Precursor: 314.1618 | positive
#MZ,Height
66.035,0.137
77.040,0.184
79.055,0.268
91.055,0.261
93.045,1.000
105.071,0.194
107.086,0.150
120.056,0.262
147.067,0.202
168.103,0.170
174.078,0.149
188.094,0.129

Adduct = [M+H]+
Neutral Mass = 313.1539
Formula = C16H19N5O2
Precursor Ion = C16H20N5O2+
Fragments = 120.056 C6H6N3+, 91.055 C7H7+, 79.055 C6H7+
Groups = carboxylic acid; pyrazole
Smiles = n1cccn1-c1cncc(N2CC3CCC(C2)C(C(=O)O)C3)n1
Name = 3-[6-(1H-pyrazol-1-yl)pyrazin-2-yl]-3-azabicyclo[3.2.2]nonane-6-carboxylic acid
Instrument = Bruker timsTOF Pro 2
Collision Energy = 60 eV
Ccs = 172.4
